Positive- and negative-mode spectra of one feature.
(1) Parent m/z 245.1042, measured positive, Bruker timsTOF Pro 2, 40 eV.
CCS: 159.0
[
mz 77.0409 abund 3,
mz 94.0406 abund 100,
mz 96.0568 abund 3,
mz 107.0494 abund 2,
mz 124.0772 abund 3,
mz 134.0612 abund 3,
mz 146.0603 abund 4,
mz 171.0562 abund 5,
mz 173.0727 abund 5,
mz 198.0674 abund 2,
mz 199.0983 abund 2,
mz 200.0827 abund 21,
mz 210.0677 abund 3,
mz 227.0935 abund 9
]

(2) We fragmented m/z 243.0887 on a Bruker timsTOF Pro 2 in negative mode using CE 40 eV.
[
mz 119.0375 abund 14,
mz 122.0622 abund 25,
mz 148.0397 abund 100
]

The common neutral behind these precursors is 244.0969 from 245.1042 as [M+H]+; 244.0960 from 243.0887 as [M-H]-.
Molecular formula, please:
C12H12N4O2
Which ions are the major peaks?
from the [M+H]+ precursor, 227.0935 C12H11N4O+, 210.0677 C12H8N3O+, 200.0827 C11H10N3O+, 124.0772 C7H10NO+, 94.0406 C4H4N3+
Resolved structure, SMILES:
c1(C)cccc(NC(=O)c2nccnc2N)c1O
